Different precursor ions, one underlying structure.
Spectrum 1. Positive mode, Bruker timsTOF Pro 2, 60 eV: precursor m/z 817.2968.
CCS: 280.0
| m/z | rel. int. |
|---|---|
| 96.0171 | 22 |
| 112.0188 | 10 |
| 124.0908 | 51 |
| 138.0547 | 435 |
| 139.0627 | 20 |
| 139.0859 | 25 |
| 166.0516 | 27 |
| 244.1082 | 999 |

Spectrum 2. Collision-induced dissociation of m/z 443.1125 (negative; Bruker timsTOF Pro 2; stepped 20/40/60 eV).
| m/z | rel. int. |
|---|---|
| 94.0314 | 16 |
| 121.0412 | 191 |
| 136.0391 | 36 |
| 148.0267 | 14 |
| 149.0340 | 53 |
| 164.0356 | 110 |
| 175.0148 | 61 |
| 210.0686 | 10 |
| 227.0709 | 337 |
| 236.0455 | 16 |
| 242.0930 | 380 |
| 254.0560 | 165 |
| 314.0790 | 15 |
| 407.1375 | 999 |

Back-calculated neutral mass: 408.1448 from 817.2968 as [2M+H]+, 408.1431 from 443.1125 as [M+Cl]-.
FORMULA	C21H20N4O5
FRAGMENTS	from the [M+Cl]- precursor, 407.1375 C21H19N4O5-; 242.0930 C13H12N3O2-; 164.0356 C8H6NO3-; 149.0340 C7H5N2O2-; 121.0412 C6H5N2O-
SMILES	N(C(=O)c1ccoc1)C(C)C(=O)Nc1ccc(NC(=O)c2cccnc2)c(OC)c1
